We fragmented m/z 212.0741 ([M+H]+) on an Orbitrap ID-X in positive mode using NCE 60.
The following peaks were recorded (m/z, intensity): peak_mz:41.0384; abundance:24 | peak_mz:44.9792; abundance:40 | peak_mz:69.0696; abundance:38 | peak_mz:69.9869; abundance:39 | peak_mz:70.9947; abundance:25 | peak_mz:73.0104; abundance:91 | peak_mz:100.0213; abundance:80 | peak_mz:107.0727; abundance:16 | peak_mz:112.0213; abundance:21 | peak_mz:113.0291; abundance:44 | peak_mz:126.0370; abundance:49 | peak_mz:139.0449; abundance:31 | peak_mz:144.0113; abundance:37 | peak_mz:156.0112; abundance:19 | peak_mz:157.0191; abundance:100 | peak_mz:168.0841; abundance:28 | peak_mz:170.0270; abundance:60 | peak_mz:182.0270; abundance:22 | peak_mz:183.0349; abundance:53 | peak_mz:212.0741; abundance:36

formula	C10H13NO2S
smiles	O=C(O)c1sc(C2CCCC2)nc1C
